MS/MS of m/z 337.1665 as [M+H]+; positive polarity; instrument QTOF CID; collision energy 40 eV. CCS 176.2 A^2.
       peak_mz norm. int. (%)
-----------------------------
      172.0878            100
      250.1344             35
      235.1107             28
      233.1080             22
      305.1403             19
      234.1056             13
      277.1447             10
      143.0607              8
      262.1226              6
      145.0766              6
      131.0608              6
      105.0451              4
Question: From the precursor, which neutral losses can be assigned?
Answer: CH4O (methanol) to 305.1403
Question: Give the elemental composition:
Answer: C19H20N4O2
Question: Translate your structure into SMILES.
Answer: COC(=O)c1cc(NCc2cn(C)nc2-c2cccnc2)ccc1C
